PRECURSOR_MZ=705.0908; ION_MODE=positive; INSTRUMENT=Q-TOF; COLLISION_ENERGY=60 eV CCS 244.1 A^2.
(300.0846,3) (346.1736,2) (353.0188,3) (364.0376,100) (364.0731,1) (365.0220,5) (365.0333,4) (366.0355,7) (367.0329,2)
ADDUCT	[2M+Na]+
FORMULA	C13H15N3O4S2
